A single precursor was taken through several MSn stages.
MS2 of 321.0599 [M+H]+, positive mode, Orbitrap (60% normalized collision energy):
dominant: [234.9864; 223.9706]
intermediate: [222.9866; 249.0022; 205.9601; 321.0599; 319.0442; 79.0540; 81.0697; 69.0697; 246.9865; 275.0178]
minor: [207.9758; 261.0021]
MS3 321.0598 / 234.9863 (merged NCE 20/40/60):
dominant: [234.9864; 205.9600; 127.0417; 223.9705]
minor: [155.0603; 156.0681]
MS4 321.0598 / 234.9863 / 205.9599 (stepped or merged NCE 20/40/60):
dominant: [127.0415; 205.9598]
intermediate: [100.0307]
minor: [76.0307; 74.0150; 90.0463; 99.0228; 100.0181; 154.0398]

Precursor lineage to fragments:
C15H18BrN2O+, minus C5H10O gives C10H8BrN2+, minus CH3N gives C9H5BrN+
formula	C15H17BrN2O
name	[1-(7-bromoquinolin-2-yl)piperidin-4-yl]methanol
smiles	OCC1CCN(c2ccc3ccc(Br)cc3n2)CC1
